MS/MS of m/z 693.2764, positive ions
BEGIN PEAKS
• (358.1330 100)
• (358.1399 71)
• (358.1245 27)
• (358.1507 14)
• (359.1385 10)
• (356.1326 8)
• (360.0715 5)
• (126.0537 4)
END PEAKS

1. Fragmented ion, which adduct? [2M+Na]+
2. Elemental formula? C17H19F2N3O2
3. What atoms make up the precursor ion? C34H38F4N6NaO4+
4. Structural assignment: Cc1nn(C(F)F)c(C)c1CC(=O)N1c2ccccc2OCC1C
5. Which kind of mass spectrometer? Bruker timsTOF Pro 2
6. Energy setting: stepped 20/40/60 eV
7. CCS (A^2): 250.6
